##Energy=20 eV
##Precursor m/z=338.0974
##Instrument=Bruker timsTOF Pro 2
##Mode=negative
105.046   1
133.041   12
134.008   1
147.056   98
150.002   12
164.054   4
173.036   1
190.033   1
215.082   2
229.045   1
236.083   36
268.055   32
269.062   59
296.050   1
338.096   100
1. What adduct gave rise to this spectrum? [M-H]-
2. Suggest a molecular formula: C18H17N3O2S
3. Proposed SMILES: C=CCSc1ccccc1NC(=O)Cn1ccc(C)c(C#N)c1=O
